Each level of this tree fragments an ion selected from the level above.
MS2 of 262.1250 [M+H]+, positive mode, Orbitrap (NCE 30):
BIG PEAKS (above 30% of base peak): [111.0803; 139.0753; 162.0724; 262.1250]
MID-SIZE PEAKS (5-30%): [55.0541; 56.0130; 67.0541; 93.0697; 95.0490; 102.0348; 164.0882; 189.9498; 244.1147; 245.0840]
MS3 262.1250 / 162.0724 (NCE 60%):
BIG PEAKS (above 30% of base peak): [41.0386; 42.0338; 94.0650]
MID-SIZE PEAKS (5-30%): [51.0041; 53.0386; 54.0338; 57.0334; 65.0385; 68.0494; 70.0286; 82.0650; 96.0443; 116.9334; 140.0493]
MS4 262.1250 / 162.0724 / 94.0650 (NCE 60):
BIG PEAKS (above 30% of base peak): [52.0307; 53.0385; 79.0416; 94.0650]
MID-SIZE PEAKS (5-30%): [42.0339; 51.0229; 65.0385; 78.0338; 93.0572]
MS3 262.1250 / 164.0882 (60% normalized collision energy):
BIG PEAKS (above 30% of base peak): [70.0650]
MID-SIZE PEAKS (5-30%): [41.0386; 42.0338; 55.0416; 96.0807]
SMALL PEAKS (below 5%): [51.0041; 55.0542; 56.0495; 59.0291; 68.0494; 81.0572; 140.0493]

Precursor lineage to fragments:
C12H18F2NO3+, minus C5H8O2 gives C7H10F2NO+, minus CH2F2O gives C6H8N+
C12H18F2NO3+, minus C5H6O2 gives C7H12F2NO+
FORMULA	C12H17F2NO3
SMILES	CC1(C)OCC2CC21C(=O)N1CC(OC(F)F)C1
